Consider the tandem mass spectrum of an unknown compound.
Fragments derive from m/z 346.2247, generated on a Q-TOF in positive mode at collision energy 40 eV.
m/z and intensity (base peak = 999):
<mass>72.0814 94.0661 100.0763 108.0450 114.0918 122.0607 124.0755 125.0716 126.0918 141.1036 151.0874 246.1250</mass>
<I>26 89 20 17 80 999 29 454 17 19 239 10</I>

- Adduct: [M+H]+
- Give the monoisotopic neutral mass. 345.2165
- Parent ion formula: C18H28N5O2+
- Write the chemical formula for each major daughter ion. 151.0874 C8H11N2O+, 125.0716 C6H9N2O+, 122.0607 C7H8NO+, 114.0918 C6H12NO+, 94.0661 C6H8N+
- Determine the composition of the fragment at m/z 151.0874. C8H11N2O+
- Seeing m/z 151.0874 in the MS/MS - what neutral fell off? C10H17N3O
- Chemical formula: C18H27N5O2
- From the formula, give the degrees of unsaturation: 8
- Structural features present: methoxy, secondary amine, tertiary amine, pyridine, morpholine, pyrazole
- Which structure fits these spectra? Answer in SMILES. C1COC(CNCc2ccc(OC)nc2)C(c2ccnn2C)N1CC
